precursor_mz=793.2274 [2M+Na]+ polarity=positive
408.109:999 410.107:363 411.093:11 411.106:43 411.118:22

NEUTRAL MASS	385.1193
FORMULA	C20H20ClN3O3
INSTRUMENT	Bruker timsTOF Pro 2
COLLISION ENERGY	20 eV
CCS	271.8
